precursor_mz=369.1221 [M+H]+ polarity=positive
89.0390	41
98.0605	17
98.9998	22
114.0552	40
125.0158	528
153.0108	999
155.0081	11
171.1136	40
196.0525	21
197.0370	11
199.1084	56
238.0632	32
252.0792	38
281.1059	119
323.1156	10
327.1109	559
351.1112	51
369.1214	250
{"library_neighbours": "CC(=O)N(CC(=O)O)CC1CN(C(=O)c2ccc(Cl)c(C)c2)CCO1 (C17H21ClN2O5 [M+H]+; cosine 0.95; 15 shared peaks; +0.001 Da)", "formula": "C17H21ClN2O5", "smiles": "CC(=O)N(CC(=O)O)CC1CN(C(=O)c2cccc(Cl)c2C)CCO1", "instrument": "Bruker timsTOF Pro 2", "collision_energy": "20/40/60 eV combined", "ccs": "182.2"}
